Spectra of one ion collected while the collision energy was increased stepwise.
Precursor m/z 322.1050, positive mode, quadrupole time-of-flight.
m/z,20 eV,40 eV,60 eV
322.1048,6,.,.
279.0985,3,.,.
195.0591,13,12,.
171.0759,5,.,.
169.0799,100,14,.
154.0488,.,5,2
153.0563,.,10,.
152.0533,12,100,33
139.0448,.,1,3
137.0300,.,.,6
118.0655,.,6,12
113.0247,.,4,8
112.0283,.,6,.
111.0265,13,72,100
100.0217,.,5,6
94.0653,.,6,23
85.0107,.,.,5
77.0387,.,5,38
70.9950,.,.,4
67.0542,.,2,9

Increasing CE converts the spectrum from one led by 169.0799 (C8H13N2S+) to one led by 111.0265 (C6H7S+).
{"adduct": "[M+H]+", "formula": "C15H19N3OS2", "smiles": "Cc1nc(C2CCCN2C(=O)NCc2cscc2C)cs1"}
